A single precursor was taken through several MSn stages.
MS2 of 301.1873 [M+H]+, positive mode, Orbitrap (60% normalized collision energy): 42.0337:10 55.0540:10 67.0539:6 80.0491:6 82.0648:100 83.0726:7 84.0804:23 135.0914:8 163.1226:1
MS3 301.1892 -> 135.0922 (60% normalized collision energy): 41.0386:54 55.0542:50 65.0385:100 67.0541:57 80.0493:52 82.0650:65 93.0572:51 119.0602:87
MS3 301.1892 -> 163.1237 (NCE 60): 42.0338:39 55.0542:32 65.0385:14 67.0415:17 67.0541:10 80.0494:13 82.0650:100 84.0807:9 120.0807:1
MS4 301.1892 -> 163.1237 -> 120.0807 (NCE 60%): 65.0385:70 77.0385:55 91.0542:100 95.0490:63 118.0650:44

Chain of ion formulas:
C14H21N8+ -(C6H10N6)-> C8H11N2+
Q: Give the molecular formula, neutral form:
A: C14H20N8
Q: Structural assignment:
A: c1c(C2CC2)nnn1C1CCN(Cc2nnnn2C2CC2)C1
